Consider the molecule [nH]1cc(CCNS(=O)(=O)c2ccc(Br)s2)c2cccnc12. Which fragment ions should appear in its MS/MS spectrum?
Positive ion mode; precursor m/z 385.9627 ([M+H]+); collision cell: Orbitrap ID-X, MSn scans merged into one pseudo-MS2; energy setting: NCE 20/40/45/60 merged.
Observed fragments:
91.054=7 104.049=7 117.057=7 118.065=4 131.060=27(C8H7N2+) 132.068=38(C8H8N2+) 133.076=6(C8H9N2+) 144.068=3(C9H8N2+) 145.076=100(C9H9N2+) 160.087=7(C9H10N3+) 161.095=5(C9H11N3+) 385.963=98(C13H13BrN3O2S2+)
